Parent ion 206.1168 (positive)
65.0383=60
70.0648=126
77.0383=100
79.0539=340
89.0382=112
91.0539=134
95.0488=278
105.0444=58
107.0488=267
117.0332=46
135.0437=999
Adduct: [M+H]+
Formula: C12H15NO2
Fragments: 135.0437 C8H7O2+, 107.0488 C7H7O+, 95.0488 C6H7O+, 91.0539 C7H7+, 79.0539 C6H7+
Neutral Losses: C4H9N (pyrrolidine) to 135.0437
Rdbe: 6
Name: 3-(pyrrolidin-1-ylmethyl)benzoic acid
Smiles: O=C(O)c1cccc(CN2CCCC2)c1
Instrument: Orbitrap ID-X
Collision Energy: 60% (normalized)
